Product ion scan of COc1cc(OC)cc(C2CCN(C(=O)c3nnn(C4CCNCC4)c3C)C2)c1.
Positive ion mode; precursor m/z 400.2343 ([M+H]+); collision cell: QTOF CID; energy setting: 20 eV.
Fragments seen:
strong (>30%): 400.236 317.164 165.103 289.156
medium (5-30%): 372.230 167.119 136.077 82.066 84.082 208.134 206.118 263.177 291.172
weak (<5%): 343.203 355.203 232.098 234.113 272.129 344.234 84.045
Collision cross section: 198.6
